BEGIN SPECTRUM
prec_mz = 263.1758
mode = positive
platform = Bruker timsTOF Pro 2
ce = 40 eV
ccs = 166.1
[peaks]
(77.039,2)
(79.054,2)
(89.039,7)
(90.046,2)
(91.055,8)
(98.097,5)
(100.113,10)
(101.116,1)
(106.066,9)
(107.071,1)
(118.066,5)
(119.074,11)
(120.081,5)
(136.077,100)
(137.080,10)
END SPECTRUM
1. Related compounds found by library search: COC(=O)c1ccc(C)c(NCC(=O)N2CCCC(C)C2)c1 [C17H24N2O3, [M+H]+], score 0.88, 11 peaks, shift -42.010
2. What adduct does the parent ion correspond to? [M+H]+
3. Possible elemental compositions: C15H22N2O2 (+1.5 ppm), C13H27O3P (-4.8 ppm), C8H19FN8O (+7.4 ppm); 7 CHNOPSFCl formulas within 10 ppm
4. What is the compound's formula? C15H22N2O2
5. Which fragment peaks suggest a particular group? 91.055 = benzyl/tropylium
6. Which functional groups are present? amide; alcohol; aniline nitrogen; benzene ring
7. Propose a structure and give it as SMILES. O=C(CNc1cccc(CO)c1)N1CCCCCC1
